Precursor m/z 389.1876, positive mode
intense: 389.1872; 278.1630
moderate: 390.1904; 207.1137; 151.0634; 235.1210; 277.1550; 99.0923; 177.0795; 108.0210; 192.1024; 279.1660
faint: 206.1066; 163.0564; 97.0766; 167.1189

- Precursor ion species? [M+H]+
- Exact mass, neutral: 388.1798
- Formulas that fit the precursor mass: C21H25FN2O4 (+1.3 ppm), C18H29ClF4O2 (+2.8 ppm), C14H28N8OS2 (-6.2 ppm), C19H33O4PS (-8.7 ppm), C15H32O9S (+9.3 ppm); 97 CHNOPSFCl formulas within 10 ppm
- What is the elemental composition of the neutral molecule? C21H25FN2O4
- Identify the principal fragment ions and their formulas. 278.1630 C15H22N2O3+; 277.1550 C15H21N2O3+; 192.1024 C11H14NO2+; 163.0564 C10H8FO+; 108.0210 C6H4O2+; 99.0923 C5H11N2+; 97.0766 C5H9N2+
- Enter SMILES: O=C(c1ccc(COc2ccc(F)cc2)o1)N1CCN(CC2CCOC2)CC1
- Name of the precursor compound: 1-{5-[(4-fluorophenoxy)methyl]furan-2-carbonyl}-4-[(oxolan-3-yl)methyl]piperazine
- MS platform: Bruker timsTOF Pro 2
- Collision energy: stepped 20/40/60 eV
- CCS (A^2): 185.6
